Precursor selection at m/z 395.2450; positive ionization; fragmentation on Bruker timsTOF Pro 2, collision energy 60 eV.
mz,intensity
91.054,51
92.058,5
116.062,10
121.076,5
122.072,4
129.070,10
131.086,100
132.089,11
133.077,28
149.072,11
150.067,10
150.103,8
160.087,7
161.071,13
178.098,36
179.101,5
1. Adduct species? [M+H]+
2. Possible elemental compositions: C16H30N10S (+0.4 ppm), C23H30N4O2 (+2.1 ppm), C17H32F2N4O4 (-3.6 ppm), C20H34ClF3N2 (+3.7 ppm), C20H40ClO3P (-6.7 ppm); 46 CHNOPSFCl formulas within 10 ppm
3. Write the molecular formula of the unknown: C23H30N4O2
4. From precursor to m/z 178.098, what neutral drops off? C14H19NO
5. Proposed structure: O=C(c1c[nH]nc1C1CCCN(C2CCCc3ccccc32)C1)N1CCOCC1
